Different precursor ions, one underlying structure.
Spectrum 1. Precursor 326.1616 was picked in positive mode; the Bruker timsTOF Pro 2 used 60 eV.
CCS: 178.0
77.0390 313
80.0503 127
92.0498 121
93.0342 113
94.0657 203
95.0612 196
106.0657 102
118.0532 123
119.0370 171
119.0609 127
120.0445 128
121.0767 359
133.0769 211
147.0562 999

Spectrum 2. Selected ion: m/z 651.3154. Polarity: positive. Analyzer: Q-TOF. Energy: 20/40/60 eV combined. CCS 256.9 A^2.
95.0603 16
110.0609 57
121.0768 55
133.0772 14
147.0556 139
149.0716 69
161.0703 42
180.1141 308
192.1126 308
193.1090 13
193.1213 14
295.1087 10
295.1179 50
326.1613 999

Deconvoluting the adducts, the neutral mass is 325.1543 from 326.1616 as [M+H]+; 325.1541 from 651.3154 as [2M+H]+.
Give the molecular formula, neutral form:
C17H19N5O2
Label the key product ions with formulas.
from the [2M+H]+ precursor, 326.1613 C17H20N5O2+, 192.1126 C10H14N3O+, 180.1141 C9H14N3O+, 149.0716 C8H9N2O+, 147.0556 C8H7N2O+
Translate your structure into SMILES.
CN1C(=O)CC(CNc2nc3ccccc3o2)C1c1cnn(C)c1
